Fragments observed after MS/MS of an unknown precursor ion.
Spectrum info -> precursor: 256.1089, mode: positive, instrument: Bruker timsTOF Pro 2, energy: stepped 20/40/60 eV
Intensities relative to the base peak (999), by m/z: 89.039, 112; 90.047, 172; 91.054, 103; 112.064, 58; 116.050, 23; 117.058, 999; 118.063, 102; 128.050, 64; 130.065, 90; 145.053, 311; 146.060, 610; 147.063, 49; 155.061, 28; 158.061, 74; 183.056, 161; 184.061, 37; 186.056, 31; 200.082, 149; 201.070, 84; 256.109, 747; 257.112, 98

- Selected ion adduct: [M+H]+
- neutral_monoisotopic_mass: 255.1008
- Which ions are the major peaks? 200.082 C11H10N3O+, 146.060 C9H8NO+, 145.053 C9H7NO+, 130.065 C9H8N+, 117.058 C8H7N+
- Assign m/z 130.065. C9H8N+
- Neutral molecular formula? C14H13N3O2
- What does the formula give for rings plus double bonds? 10
- What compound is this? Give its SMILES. CCc1nnc(COc2cnc3ccccc3c2)o1
